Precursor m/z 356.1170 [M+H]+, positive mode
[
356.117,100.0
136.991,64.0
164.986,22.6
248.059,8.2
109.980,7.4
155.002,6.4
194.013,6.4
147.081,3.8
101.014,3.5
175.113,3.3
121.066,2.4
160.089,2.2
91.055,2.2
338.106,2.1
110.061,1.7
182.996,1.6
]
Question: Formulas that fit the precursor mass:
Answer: C9H19ClFN9OS (-2.4 ppm), C19H18ClN3O2 (+2.7 ppm), C11H15FN9O2P (+7.6 ppm); 85 CHNOPSFCl formulas within 10 ppm
Question: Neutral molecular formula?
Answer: C19H18ClN3O2
Question: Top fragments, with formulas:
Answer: 248.059 C12H11ClN3O+, 164.986 C7H2ClN2O+, 155.002 C6H4ClN2O+, 136.991 C6H2ClN2+, 109.980 C5HClN+
Question: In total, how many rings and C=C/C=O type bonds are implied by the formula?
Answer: 12
Question: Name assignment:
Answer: 5-chloro-6-[4-(3-methoxyphenyl)piperidine-1-carbonyl]pyridine-3-carbonitrile
Question: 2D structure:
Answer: COc1cccc(C2CCN(C(=O)c3ncc(C#N)cc3Cl)CC2)c1
Question: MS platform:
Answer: Bruker timsTOF Pro 2
Question: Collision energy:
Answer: stepped 20/40/60 eV
Question: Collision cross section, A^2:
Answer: 189.2
